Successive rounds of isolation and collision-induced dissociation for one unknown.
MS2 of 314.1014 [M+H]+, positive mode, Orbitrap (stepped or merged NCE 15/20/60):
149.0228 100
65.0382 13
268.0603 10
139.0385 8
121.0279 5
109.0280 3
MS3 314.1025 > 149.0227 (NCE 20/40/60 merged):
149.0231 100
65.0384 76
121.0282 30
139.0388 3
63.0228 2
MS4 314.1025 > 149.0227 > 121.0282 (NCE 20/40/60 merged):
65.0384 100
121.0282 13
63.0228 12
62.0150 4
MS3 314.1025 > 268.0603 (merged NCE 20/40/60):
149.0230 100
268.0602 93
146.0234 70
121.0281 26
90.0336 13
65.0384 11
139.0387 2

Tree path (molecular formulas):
C17H16NO5+ -(C9H11NO2)-> C8H5O3+ -(CO)-> C7H5O2+
C17H16NO5+ -(C2H6O)-> C15H10NO4+
formula	C17H15NO5
smiles	C(=O)(OCC)c1ccccc1NC(=O)c1ccc2c(c1)OCO2
